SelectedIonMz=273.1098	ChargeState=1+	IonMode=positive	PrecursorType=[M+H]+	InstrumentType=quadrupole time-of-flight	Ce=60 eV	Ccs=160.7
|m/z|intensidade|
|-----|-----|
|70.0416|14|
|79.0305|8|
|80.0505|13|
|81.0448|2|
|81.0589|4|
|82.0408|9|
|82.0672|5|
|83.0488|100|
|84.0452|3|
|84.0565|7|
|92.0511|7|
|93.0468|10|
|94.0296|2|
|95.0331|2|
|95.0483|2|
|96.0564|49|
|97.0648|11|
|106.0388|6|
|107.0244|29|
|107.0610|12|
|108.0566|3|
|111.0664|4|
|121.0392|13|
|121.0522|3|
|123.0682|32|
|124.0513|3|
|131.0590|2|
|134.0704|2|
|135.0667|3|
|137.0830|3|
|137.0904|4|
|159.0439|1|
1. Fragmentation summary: 123.0682 C5H7N4+, 121.0392 C6H5N2O+, 107.0244 C5H3N2O+, 96.0564 C4H6N3+, 70.0416 C2H4N3+
2. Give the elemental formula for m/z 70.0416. C2H4N3+
3. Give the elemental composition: C12H12N6O2
4. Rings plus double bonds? 10
5. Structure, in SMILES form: CN1Cc2nncn2CC1c1nc(-c2ccco2)no1
